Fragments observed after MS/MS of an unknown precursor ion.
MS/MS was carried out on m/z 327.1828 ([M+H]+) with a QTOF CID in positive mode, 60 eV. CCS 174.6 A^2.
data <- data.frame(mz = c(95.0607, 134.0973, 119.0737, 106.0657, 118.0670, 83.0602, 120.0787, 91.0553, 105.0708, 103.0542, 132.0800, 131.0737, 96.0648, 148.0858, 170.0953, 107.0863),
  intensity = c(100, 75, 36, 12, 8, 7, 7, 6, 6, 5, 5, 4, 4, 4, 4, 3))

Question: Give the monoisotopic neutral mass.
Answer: 326.1743
Question: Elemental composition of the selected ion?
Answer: C18H23N4O2+
Question: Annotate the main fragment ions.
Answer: 134.0973 C9H12N+, 119.0737 C8H9N+, 118.0670 C8H8N+, 106.0657 C7H8N+, 105.0708 C8H9+, 95.0607 C5H7N2+, 91.0553 C7H7+, 83.0602 C4H7N2+
Question: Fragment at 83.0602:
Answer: C4H7N2+
Question: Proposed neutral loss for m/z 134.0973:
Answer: C9H11N3O2
Question: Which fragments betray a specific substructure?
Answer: 91.0553 = benzyl/tropylium
Question: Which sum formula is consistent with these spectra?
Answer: C18H22N4O2
Question: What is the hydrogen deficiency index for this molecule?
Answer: 10
Question: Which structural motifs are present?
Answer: amide; lactam; benzene ring; imidazole
Question: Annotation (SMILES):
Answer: CCc1ccc(N2CC(C(=O)NCCc3ncc[nH]3)CC2=O)cc1
